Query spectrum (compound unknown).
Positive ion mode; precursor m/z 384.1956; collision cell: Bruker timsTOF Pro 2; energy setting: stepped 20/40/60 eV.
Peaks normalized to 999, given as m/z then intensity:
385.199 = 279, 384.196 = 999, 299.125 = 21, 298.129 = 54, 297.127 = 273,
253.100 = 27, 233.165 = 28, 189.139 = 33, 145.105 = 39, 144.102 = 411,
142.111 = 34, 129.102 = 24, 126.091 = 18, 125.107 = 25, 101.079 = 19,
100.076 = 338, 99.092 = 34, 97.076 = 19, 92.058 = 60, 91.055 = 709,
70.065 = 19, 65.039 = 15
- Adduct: [M+H]+
- What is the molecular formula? C18H29N3O4S
- Enter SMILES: O=S(=O)(Cc1ccccc1)N1CCN(CC(O)CN2CCOCC2)CC1
